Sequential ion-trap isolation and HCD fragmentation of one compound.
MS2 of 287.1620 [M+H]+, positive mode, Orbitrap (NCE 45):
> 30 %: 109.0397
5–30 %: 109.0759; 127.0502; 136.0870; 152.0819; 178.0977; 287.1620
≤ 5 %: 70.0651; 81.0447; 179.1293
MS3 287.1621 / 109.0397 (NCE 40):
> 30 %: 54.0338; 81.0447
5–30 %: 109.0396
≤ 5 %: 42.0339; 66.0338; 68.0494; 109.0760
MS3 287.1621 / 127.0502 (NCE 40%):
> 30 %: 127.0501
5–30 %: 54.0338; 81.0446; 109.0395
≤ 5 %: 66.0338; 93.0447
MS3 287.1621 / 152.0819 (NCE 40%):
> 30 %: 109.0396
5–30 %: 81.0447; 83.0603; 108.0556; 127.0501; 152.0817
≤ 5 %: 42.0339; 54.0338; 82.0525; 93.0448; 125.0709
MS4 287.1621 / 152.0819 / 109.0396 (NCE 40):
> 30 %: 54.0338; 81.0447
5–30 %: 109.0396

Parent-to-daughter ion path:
C14H19N6O+, minus C9H14N4 gives C5H5N2O+
C14H19N6O+, minus C7H9N3 gives C7H10N3O+, minus C2H5N gives C5H5N2O+
- Which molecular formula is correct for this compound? C14H18N6O
- Assigned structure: Cc1nccc(N2CCN(C(=O)c3cncn3C)CC2)n1
